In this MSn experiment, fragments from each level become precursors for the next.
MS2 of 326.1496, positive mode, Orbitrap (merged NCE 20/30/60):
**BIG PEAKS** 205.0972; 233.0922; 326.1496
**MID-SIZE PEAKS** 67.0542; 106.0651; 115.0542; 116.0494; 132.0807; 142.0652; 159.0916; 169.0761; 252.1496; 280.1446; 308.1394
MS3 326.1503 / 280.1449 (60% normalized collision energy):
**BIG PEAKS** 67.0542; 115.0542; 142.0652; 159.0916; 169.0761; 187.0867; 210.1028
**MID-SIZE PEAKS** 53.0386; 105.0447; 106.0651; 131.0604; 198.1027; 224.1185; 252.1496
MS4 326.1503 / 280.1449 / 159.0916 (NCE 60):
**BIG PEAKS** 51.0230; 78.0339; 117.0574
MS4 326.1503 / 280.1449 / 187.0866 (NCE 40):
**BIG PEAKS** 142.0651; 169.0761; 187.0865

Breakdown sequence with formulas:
C18H20N3O3+, minus CH2O2 gives C17H18N3O+, minus C7H7NO gives C10H11N2+
C18H20N3O3+, minus CH2O2 gives C17H18N3O+, minus C6H7N gives C11H11N2O+
adduct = [M+H]+
formula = C18H19N3O3
smiles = O=C(O)c1cccc(N2CCCC(C(=O)Nc3ccccc3)C2)n1
